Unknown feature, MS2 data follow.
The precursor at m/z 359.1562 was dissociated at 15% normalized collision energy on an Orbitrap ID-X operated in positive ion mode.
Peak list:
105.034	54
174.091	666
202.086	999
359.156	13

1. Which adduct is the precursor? [M+H]+
2. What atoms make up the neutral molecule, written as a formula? C20H20F2N2O2
3. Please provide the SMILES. c1ccccc1C(=O)N1CCCC1C(=O)NCCc1c(F)cccc1F
